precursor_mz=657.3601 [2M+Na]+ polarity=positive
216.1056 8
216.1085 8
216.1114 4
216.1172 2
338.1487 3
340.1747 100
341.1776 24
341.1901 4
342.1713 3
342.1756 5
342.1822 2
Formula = C16H23N5O2
Smiles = Cn1ccnc1CN1CCCC(O)(Cc2nc(C3CC3)no2)C1
Name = 3-[(3-cyclopropyl-1,2,4-oxadiazol-5-yl)methyl]-1-[(1-methyl-1H-imidazol-2-yl)methyl]piperidin-3-ol
Instrument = Bruker timsTOF Pro 2
Collision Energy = 40 eV
Ccs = 241.1
